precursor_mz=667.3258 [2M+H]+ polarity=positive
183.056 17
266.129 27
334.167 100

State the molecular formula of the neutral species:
C19H19N5O
For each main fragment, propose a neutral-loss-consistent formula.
334.167 C19H20N5O+, 266.129 C16H16N3O+, 183.056 C11H7N2O+
Suggested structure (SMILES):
N#CCn1cc(C(=O)N2CCCC(n3ccnc3)C2)c2ccccc21
Can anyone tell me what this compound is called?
2-{3-[3-(1H-imidazol-1-yl)piperidine-1-carbonyl]-1H-indol-1-yl}acetonitrile
Instrument:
Bruker timsTOF Pro 2
CE:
40 eV
CCS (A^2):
243.8
